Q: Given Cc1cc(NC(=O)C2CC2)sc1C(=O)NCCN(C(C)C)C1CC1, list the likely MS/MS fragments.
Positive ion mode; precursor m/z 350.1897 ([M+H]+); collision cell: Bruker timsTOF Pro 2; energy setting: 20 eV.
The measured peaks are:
short:
183.0593 [C8H11N2OS+]
medium:
208.0433 [C10H10NO2S+],143.1545 [C8H19N2+],169.1337 [C9H17N2O+],253.0834
tall:
350.1906 [C18H28N3O2S+],251.0855 [C12H15N2O2S+]
